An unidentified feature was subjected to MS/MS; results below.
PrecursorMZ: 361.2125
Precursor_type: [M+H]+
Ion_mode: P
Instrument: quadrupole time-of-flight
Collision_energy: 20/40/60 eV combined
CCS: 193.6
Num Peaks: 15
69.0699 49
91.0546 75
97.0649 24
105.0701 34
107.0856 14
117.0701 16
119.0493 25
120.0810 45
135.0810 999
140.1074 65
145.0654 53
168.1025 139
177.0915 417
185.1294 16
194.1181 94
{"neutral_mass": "360.2049", "precursor_ion": "C20H29N2O4+", "fragments": "194.1181 C11H16NO2+; 177.0915 C11H13O2+; 168.1025 C9H14NO2+; 135.0810 C9H11O+; 91.0546 C7H7+", "diagnostic_ions": "91.0546 = benzyl/tropylium", "formula": "C20H28N2O4", "rdbe": "8", "groups": "ester; amide; methoxy; benzene ring", "smiles": "COC(=O)CC(NC(=O)C(C)NC(=O)C1CCCC1)c1ccc(C)cc1"}
